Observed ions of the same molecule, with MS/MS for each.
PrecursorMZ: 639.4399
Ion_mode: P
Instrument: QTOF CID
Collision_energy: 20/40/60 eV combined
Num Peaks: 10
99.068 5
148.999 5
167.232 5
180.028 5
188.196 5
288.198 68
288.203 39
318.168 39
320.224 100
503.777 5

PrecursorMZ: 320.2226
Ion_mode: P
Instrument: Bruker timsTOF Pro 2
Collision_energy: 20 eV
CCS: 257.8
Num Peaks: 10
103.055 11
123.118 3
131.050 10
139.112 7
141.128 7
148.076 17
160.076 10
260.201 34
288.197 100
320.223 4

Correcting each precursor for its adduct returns 319.2163 from 639.4399 as [2M+H]+, 319.2153 from 320.2226 as [M+H]+.
Question: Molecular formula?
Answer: C19H29NO3
Question: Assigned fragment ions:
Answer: from the [2M+H]+ precursor, 320.224 C19H30NO3+, 288.198 C18H26NO2+, 99.068 C5H9NO+
Question: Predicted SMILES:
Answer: COC(C)(C(=O)NCC1CCCOC1C(C)C)c1ccccc1
